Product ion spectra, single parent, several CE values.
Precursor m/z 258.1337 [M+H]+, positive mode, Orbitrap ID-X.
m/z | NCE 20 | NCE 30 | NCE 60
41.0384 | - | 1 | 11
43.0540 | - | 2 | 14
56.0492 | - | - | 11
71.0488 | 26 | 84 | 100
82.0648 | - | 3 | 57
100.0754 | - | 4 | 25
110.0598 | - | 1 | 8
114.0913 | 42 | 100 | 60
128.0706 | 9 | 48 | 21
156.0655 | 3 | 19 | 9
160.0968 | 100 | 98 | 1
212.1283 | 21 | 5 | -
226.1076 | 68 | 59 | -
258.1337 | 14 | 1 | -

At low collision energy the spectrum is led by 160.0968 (C7H14NO3+); at high energy, 71.0488 (C4H7O+) takes over.
Give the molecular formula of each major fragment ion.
226.1076 C11H16NO4+; 212.1283 C11H18NO3+; 160.0968 C7H14NO3+; 156.0655 C7H10NO3+; 128.0706 C6H10NO2+; 114.0913 C6H12NO+; 100.0754 C5H10NO+; 82.0648 C5H8N+
Proposed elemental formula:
C12H19NO5
Deduced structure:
COCC1(C(=O)O)CCCN1C(=O)C1CCCO1
